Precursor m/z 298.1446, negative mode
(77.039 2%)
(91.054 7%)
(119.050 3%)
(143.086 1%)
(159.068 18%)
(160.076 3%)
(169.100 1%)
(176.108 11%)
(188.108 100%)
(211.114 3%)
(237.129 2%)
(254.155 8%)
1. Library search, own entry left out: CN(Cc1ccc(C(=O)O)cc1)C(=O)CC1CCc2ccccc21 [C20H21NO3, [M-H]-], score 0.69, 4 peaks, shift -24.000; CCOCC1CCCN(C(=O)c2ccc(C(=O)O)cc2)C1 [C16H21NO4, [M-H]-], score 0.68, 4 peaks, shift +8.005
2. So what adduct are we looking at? [M-H]-
3. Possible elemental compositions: C18H21NO3 (-0.9 ppm), C10H25N3O5S (+1.3 ppm), C14H17N7O (+8.1 ppm), C12H23F2NO5 (-8.5 ppm); 27 CHNOPSFCl formulas within 10 ppm
4. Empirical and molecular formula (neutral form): C18H21NO3
5. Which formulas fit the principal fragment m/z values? 188.108 C12H14NO-, 176.108 C11H14NO-, 159.068 C10H9NO-
6. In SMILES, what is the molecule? CCC(NC(=O)C1CC2C=CC1C2)(C(=O)O)c1ccccc1
7. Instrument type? Bruker timsTOF Pro 2
8. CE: 40 eV
9. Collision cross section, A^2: 249.5
